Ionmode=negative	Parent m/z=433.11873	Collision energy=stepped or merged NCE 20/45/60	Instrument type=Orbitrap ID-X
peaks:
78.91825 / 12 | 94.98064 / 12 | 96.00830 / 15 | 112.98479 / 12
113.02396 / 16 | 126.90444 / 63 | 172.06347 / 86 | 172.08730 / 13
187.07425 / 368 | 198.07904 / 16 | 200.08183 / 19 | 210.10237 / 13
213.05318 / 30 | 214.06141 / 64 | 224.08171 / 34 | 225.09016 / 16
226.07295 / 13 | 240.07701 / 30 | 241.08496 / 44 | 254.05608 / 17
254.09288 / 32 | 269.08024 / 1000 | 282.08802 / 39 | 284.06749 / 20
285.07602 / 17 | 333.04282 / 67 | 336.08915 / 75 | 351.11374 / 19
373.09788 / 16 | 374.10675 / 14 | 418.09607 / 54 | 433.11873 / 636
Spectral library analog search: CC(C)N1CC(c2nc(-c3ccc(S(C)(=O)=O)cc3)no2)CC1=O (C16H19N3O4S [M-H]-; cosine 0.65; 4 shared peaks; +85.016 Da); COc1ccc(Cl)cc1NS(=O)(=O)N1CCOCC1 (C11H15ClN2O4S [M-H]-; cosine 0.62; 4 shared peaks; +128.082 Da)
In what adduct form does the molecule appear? [M-H]-
Which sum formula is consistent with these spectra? C19H22N4O6S
Which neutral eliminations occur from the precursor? CH3 (a methyl radical) to 418.09607
Which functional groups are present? lactam; methoxy; sulfonamide; benzene ring; morpholine; pyrazole
Which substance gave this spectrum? 3-[4-METHOXY-3-(MORPHOLINE-4-SULFONYL)PHENYL]-2-METHYL-4H,5H,6H,7H,8H-PYRAZOLO[1,5-A][1,3]DIAZEPINE-5,8-DIONE
Annotated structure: COc1ccc(-c2c(C)nn3c2NC(=O)CCC3=O)cc1S(=O)(=O)N1CCOCC1
